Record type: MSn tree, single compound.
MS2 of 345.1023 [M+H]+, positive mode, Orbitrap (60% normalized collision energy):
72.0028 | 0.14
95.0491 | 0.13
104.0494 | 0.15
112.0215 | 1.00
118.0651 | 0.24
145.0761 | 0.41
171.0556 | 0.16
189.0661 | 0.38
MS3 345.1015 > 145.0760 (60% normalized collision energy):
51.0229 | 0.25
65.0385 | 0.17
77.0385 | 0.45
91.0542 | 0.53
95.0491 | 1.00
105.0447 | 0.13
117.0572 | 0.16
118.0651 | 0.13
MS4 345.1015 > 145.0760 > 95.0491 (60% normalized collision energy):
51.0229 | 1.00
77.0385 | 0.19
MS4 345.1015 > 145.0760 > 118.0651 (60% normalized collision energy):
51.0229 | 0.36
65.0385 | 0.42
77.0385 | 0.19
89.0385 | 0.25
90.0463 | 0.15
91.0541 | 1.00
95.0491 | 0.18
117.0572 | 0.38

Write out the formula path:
C16H17N4O3S+ -(C7H8N2O3S)-> C9H9N2+ -(CHN)-> C8H8N+
Predicted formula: C16H16N4O3S
Proper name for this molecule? 5-{[(4-methyl-1,3-thiazol-2-yl)methyl]carbamoyl}-1-phenyl-4,5-dihydro-1H-pyrazole-3-carboxylic acid
Tentative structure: Cc1csc(CNC(=O)C2CC(C(=O)O)=NN2c2ccccc2)n1
